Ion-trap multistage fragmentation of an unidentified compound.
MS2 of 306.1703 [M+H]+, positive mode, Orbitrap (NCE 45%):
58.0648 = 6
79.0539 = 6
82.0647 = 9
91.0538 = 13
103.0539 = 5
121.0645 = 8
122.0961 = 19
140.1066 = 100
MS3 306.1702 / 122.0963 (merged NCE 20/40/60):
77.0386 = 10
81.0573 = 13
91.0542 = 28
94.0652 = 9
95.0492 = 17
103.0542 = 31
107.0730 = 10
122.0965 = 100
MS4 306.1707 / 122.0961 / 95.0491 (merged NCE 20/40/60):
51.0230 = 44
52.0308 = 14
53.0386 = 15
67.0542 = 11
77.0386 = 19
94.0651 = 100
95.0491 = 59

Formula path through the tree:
C17H24NO4+, minus C9H12O4 gives C8H12N+
1. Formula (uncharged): C17H23NO4
2. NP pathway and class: Alkaloids > Ornithine alkaloids
3. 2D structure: O=C(OC1CC2CC(O)C(C1)N2C)C(CO)c1ccccc1
4. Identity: anisodamine
